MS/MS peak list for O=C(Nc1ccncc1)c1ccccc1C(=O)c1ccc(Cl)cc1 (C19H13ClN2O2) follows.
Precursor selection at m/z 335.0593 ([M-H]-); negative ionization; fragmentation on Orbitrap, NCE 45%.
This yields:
335.0594:11 [C19H12ClN2O2-] 307.0646:9 [C18H12ClN2O-] 223.0516:33 [C13H7N2O2-] 215.0272:20 [C13H8ClO-] 214.0193:32 [C13H7ClO-] 205.0427:10 197.0738:8 197.0601:9 195.0567:12 [C12H7N2O-] 194.0488:3
187.0321:2 [C12H8Cl-] 179.0505:8 [C13H7O-] 168.0458:4 146.0251:2 [C8H4NO2-] 119.0254:9 [C6H3N2O-] 111.0010:13 [C6H4Cl-] 94.0300:5 93.0460:100 [C5H5N2-] 41.9985:3 [CNO-]
